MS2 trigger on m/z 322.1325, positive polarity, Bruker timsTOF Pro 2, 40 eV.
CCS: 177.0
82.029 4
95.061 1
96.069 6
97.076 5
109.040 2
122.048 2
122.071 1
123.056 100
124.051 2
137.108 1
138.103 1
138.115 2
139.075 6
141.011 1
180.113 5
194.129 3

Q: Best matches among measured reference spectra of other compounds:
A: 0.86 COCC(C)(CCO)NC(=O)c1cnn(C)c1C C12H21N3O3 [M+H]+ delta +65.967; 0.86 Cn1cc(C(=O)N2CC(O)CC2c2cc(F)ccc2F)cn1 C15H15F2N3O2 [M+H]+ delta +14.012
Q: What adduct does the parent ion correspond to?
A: [M+H]+
Q: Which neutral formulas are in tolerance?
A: C8H18F3N5O5 (-2.4 ppm), C16H20ClN3O2 (+2.6 ppm), C10H21F2NO8 (+5.3 ppm); 45 CHNOPSFCl formulas within 10 ppm
Q: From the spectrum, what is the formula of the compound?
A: C16H20ClN3O2
Q: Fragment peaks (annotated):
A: 180.113 C9H14N3O+; 123.056 C6H7N2O+; 96.069 C5H8N2+
Q: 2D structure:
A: CCC(CNC(=O)c1cn(C)nc1C)Oc1ccccc1Cl
Q: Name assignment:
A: N-[2-(2-chlorophenoxy)butyl]-1,3-dimethyl-1H-pyrazole-4-carboxamide
